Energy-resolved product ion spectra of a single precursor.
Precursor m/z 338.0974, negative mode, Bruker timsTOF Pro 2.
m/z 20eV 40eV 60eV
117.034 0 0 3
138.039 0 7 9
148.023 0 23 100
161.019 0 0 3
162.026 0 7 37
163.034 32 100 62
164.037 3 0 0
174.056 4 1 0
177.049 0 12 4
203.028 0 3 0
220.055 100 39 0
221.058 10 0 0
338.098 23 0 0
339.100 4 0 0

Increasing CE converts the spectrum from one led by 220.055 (C10H10N3OS-) to one led by 148.023 (C8H6NS-).
Ionized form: [M-H]-. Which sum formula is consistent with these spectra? C18H17N3O2S. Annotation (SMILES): O=C(Cc1ccccc1)NCC(=O)Nc1nc2c(C)cccc2s1.
